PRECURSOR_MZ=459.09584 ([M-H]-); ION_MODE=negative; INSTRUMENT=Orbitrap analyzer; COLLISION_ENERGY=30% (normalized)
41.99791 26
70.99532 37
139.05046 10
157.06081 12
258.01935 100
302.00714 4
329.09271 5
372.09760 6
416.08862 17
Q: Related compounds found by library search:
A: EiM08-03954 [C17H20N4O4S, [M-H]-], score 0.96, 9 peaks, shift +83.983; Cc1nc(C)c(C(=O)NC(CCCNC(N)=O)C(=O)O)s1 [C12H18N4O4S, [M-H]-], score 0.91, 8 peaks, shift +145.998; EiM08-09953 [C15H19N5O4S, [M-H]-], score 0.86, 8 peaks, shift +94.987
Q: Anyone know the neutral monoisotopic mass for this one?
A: 460.1028
Q: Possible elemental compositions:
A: C12H19ClF2N8O7 (-0.5 ppm), C18H19F3N4O5S (+0.6 ppm), C24H20N4O2S2 (+0.8 ppm), C22H21ClN2O7 (-1.3 ppm); 195 CHNOPSFCl formulas within 5 ppm
Q: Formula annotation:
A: C18H19F3N4O5S
Q: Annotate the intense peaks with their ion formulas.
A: 416.08862 C17H17F3N3O4S-; 41.99791 CNO-
Q: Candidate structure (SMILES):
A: Cc1nc(-c2ccc(OC(F)(F)F)cc2)sc1C(=O)NC(CCCNC(N)=O)C(=O)O
